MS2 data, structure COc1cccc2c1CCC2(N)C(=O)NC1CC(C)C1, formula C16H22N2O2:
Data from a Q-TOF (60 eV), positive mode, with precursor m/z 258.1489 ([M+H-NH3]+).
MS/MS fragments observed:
M/Z,Int. (%),Ion
77.040,4,C6H5+
89.039,6,C7H5+
91.055,14,C7H7+
102.047,6,C8H6+
103.055,4,C8H7+
104.051,2,C7H6N+
104.062,4,C8H8+
107.050,3,C7H7O+
115.055,100,C9H7+
131.050,9,C9H7O+
132.057,5,C9H8O+
146.060,3,C9H8NO+
147.069,4,C9H9NO+
